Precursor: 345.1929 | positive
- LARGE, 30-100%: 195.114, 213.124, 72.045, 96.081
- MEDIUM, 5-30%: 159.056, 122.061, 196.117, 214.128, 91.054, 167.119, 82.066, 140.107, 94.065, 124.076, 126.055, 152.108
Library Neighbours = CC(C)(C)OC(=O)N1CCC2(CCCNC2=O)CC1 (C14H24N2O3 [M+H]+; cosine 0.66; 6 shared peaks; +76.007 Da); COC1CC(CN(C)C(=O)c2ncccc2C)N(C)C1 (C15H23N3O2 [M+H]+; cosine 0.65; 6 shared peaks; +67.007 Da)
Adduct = [M+H]+
Neutral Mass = 344.1848
Candidate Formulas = C17H32Cl2F2 (+2.1 ppm), C18H24N4O3 (+2.3 ppm), C13H30F2N4S2 (-6.9 ppm); 41 CHNOPSFCl formulas within 10 ppm
Formula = C18H24N4O3
Precursor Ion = C18H25N4O3+
Name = 2-{3-hydroxy-1-[3-(4-methylphenyl)-1,2,4-oxadiazol-5-yl]piperidin-3-yl}-N,N-dimethylacetamide
Smiles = Cc1ccc(-c2noc(N3CCCC(O)(CC(=O)N(C)C)C3)n2)cc1
Instrument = Bruker timsTOF Pro 2
Collision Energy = 40 eV
Ccs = 180.3
